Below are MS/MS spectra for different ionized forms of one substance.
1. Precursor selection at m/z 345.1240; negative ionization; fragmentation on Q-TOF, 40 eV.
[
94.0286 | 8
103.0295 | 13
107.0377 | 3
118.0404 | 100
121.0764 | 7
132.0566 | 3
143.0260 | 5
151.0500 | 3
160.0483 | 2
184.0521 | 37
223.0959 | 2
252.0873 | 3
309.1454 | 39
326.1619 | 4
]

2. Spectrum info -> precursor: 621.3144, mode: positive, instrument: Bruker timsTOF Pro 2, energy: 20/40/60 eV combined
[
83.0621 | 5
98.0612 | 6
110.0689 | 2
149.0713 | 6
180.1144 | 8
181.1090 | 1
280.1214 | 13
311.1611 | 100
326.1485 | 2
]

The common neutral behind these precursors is 310.1546 from 345.1240 as [M+Cl]-, 310.1536 from 621.3144 as [2M+H]+.
1. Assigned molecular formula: C16H18N6O
2. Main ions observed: from the [M+Cl]- precursor, 309.1454 C16H17N6O-, 184.0521 C10H6N3O-, 118.0404 C6H4N3-, 103.0295 C6H3N2-, 94.0286 C5H4NO-
3. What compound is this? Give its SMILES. CN1C(=O)CC(CNc2ccc(C#N)nc2)C1c1nccn1C
